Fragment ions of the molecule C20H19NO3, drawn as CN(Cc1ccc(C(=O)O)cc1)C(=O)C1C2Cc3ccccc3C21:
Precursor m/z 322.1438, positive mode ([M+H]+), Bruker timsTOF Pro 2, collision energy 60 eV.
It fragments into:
77.039(27) <C6H5+>,79.054(6) <C6H7+>,91.054(2) <C7H7+>,107.049(100) <C7H7O+>,115.055(4) <C9H7+>,127.054(11) <C10H7+>,128.063(38) <C10H8+>,129.070(24) <C10H9+>
135.044(15) <C8H7O2+>,156.057(2) <C11H8O+>
